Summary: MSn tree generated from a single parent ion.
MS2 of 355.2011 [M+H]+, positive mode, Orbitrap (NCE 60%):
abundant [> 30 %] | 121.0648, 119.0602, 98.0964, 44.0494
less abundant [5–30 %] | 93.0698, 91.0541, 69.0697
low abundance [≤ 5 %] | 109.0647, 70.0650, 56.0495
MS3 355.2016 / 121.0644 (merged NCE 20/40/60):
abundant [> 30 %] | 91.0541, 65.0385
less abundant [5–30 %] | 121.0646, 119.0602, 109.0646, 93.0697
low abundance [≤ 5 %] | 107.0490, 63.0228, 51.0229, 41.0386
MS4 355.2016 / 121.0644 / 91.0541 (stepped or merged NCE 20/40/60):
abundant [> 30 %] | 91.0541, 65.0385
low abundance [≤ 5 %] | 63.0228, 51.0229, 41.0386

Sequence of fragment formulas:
C21H27N2O3+, minus C13H18N2O2 gives C8H9O+, minus CH2O gives C7H7+
FORMULA	C21H26N2O3
SMILES	COc1ccccc1CC(=O)N1CCCC(COc2cccc(C)n2)C1
